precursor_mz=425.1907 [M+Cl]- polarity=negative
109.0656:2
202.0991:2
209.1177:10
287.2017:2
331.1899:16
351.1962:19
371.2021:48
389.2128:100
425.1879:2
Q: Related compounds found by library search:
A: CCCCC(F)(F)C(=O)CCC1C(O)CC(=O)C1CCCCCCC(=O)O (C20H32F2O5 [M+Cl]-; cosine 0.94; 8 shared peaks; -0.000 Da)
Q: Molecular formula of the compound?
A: C20H32F2O5
Q: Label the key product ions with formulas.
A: 389.2128 C20H31F2O5-; 371.2021 C20H29F2O4-; 351.1962 C20H28FO4-; 331.1899 C20H27O4-; 209.1177 C12H17O3-
Q: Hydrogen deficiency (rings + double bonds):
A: 4
Q: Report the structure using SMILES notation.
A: CCCCC(F)(F)C1(O)CCC2C(CC(=O)C2CCCCCCC(=O)O)O1
Q: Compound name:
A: Lubiprostone
Q: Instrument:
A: Orbitrap ID-X
Q: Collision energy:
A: merged NCE 15/20/60
